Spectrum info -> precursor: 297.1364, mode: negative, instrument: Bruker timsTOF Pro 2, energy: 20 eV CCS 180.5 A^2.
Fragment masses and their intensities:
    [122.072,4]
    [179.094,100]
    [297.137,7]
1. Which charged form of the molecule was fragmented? [M-H]-
2. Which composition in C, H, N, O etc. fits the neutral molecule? C16H18N4O2
3. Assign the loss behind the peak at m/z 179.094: C8H6O
4. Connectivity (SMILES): O=C(Cc1ccccc1)NCC(=O)Nc1cc(C2CC2)n[nH]1
